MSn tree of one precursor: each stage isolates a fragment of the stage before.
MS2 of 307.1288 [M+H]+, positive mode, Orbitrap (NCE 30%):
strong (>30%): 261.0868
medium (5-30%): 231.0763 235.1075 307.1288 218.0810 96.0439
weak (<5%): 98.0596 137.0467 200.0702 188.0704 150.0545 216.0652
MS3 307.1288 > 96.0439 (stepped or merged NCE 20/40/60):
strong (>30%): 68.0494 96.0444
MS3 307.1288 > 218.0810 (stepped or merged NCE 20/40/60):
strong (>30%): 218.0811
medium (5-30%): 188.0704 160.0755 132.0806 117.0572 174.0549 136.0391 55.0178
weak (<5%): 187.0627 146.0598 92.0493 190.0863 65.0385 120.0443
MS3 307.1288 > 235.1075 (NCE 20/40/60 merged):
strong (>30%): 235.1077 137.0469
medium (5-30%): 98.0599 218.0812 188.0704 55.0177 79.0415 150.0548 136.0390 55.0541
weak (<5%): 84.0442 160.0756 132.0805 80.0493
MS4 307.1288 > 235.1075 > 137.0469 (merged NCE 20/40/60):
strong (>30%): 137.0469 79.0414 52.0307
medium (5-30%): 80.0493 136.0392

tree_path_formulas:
C15H19N2O5+ -(C10H13NO4)-> C5H6NO+
C15H19N2O5+ -(C3H7NO2)-> C12H12NO3+
C15H19N2O5+ -(C3H4O2)-> C12H15N2O3+ -(C5H8NO)-> C7H7NO2+
1. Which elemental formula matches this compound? C15H18N2O5
2. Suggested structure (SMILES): c1c(N2CC(CNC(=O)OCC)CC2=O)ccc2c1OCO2
